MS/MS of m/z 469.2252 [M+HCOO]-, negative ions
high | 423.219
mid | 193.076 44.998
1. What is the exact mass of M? 424.2263
2. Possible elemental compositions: C27H28N4O (+1.6 ppm), C20H38Cl2N2O3 (+2.5 ppm), C23H36O5S (-3.2 ppm), C12H32F3N8O3P (-4.0 ppm); 43 CHNOPSFCl formulas within 5 ppm
3. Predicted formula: C27H28N4O
4. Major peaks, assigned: 423.219 C27H27N4O-; 193.076 C13H9N2-
5. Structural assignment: O=C(NCc1ccccc1)C(C1CCNCC1)n1c(-c2ccccc2)nc2ccccc21
6. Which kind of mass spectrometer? Orbitrap ID-X
7. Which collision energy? 20% (normalized)
